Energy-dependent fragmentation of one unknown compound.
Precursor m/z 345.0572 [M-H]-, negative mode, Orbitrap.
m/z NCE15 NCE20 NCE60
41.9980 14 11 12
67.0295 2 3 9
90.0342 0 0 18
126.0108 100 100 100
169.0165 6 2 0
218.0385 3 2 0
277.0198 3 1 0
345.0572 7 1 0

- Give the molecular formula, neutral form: C16H15ClN4OS
- Which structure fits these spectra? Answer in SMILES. c1ccc(NC(=O)NCC(c2ccsc2)n2cccn2)c(Cl)c1
